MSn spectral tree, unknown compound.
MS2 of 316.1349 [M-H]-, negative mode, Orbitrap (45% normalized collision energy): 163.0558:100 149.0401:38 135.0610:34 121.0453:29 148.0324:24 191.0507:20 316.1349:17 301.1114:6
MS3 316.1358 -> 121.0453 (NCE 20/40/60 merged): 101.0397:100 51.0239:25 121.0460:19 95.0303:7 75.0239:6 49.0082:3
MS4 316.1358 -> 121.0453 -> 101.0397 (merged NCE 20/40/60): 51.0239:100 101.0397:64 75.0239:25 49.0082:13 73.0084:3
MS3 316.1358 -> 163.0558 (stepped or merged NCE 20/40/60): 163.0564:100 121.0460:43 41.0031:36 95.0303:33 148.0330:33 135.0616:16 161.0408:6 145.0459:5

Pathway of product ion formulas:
C18H19FNO3- -(C10H13NO3)-> C8H6F- -(FH)-> C8H5-
formula: C18H20FNO3
smiles: CC(=O)C1=C(O)C(=O)N(C2CCCCC2)C1c1ccc(F)cc1
